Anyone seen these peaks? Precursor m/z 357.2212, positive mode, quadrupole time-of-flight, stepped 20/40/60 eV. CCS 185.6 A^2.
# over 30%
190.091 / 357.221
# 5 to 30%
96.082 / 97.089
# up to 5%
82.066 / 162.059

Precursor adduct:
[M+H]+
Candidate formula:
C18H32N2O3S
Structure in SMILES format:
CCS(=O)(=O)CCN1CCCC1C(=O)N1CCCC1C1CCCC1
